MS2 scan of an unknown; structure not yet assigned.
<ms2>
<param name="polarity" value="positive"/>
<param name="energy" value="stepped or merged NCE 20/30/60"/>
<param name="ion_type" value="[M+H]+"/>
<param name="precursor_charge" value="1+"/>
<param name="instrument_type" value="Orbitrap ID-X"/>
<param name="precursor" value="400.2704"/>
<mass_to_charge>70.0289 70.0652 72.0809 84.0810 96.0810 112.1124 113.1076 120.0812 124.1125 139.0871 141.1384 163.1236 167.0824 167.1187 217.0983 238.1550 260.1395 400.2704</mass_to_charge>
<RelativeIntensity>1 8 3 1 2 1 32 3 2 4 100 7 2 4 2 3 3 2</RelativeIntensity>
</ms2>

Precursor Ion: C22H34N5O2+
Formula: C22H33N5O2
Rdbe: 9
Smiles: O=C(CCNC(=O)N1CCC(N2CCCC2)C1)N1CCN(c2ccccc2)CC1
